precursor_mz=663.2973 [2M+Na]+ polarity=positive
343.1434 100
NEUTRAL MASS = 320.1536
FORMULA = C17H21FN2O3
RDBE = 8
INSTRUMENT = Bruker timsTOF Pro 2
COLLISION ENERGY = 40 eV
CCS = 245.9
